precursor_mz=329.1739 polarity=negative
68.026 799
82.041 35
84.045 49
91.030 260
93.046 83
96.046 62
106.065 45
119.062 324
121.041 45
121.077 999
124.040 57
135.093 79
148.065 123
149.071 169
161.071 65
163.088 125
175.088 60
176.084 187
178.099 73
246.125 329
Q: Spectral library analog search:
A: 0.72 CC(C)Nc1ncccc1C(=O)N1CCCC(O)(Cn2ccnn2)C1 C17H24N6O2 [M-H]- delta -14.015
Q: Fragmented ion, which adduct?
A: [M-H]-
Q: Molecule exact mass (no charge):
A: 330.1804
Q: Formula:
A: C16H22N6O2
Q: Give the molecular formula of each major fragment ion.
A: 246.125 C13H16N3O2-; 121.077 C7H9N2-; 68.026 C2H2N3-
Q: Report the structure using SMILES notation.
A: N1(C(=O)c2[nH]nc3c2CCCC3)CCCC(O)(Cn2ccnn2)C1
Q: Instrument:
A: Bruker timsTOF Pro 2
Q: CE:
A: 60 eV
Q: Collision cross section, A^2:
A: 179.6
